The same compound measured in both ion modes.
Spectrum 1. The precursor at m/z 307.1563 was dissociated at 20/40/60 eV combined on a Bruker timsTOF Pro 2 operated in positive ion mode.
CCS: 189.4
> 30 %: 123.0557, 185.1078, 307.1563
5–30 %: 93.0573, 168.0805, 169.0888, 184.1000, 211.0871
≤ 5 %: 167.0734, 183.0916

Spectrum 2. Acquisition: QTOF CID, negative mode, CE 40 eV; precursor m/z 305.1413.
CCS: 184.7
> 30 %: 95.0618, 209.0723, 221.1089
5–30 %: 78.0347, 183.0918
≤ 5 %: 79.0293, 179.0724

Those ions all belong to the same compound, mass 306.1490 from 307.1563 as [M+H]+, 306.1486 from 305.1413 as [M-H]-.
What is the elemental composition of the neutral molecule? C18H18N4O
What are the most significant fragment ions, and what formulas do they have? from the [M-H]- precursor, 209.0723 C13H9N2O-, 183.0918 C12H11N2-, 95.0618 C5H7N2-, 79.0293 C4H3N2-, 78.0347 C5H4N-
What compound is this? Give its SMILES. Cc1[nH]nc(C(=O)Nc2ccc(Cc3ccncc3)cc2)c1C
